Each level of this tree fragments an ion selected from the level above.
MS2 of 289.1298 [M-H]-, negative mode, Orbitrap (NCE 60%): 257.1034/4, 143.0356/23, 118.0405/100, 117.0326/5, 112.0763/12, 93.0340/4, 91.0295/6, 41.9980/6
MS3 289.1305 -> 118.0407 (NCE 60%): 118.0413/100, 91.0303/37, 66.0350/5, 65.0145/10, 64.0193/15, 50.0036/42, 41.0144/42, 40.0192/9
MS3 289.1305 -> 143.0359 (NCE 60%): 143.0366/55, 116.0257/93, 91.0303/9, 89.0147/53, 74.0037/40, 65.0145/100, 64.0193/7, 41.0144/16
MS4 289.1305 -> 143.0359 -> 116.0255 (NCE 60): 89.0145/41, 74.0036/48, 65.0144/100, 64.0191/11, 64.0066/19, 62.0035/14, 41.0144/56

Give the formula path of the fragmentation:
C14H17N4O3- -(C8H13NO3)-> C6H4N3-
C14H17N4O3- -(C7H14O3)-> C7H3N4- -(CHN)-> C6H2N3-
{"formula": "C14H18N4O3", "smiles": "O(C)C(=O)C(C)(C)CCNC(=O)c1ccnc2nc[nH]c12"}
